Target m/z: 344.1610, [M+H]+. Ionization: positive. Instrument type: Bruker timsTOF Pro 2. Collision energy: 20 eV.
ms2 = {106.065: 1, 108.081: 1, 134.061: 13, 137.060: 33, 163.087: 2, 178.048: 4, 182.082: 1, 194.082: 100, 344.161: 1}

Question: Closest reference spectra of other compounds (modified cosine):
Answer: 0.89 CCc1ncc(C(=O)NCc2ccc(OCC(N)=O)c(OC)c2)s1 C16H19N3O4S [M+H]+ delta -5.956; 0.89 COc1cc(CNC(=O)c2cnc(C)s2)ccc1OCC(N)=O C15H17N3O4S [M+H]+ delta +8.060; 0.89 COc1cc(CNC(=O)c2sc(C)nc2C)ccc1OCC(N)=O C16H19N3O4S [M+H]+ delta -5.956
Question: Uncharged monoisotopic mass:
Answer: 343.1532
Question: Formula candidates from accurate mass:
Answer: C18H27ClFNS (+0.1 ppm), C18H21N3O4 (+1.5 ppm), C10H25N5O6S (+3.4 ppm), C11H26N3O7P (+8.4 ppm); 52 CHNOPSFCl formulas within 10 ppm
Question: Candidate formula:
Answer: C18H21N3O4
Question: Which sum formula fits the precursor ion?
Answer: C18H22N3O4+
Question: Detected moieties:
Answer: amide; methoxy; benzene ring
Question: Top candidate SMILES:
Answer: COc1cc(CNC(=O)c2cccn2C2CC2)ccc1OCC(N)=O
